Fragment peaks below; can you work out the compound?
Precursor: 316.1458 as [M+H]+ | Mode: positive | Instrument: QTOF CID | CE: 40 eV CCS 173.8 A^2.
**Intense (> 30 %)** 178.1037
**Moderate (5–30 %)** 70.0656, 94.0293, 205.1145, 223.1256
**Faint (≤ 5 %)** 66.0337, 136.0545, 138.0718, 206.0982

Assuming [M+H]+, subtracting the adduct gives 316.1458 - 1.0073 = 315.1385 Da for the neutral.
Accurate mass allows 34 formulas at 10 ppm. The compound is C17H18FN3O2 (+0.7 ppm, 10 rings plus double bonds).
Working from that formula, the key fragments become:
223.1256 C12H16FN2O+, loss of C5H3NO
206.0982 C12H13FNO+, loss of C5H6N2O
205.1145 C12H14FN2+, loss of C5H5NO2
178.1037 C11H13FN+, loss of C6H6N2O2
138.0718 C8H9FN+, loss of C9H10N2O2
94.0293 C5H4NO+, loss of C12H15FN2O
70.0656 C4H8N+, loss of C13H11FN2O2
Spectrum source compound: Cc1ccc(F)c(N2CCCC(NC(=O)c3ccc[nH]3)C2=O)c1, C17H18FN3O2.
